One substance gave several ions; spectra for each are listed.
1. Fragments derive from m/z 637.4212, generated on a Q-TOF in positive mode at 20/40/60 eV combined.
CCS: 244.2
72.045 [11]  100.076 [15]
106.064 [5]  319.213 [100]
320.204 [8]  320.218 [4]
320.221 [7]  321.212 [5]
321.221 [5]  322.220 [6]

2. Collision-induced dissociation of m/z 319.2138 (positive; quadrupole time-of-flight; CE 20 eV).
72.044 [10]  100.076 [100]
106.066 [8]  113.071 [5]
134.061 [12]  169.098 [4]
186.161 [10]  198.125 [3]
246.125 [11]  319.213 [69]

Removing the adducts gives 318.2070 from 637.4212 as [2M+H]+, 318.2065 from 319.2138 as [M+H]+.
Question: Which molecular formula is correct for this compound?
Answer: C17H26N4O2
Question: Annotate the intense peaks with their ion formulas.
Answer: from the [2M+H]+ precursor, 319.213 C17H27N4O2+, 106.064 C7H8N+, 100.076 C5H10NO+, 72.045 C3H6NO+
Question: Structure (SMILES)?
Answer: C1CN(C(=O)N(CC)CC)CCN1C(=O)C(C)c1cccnc1
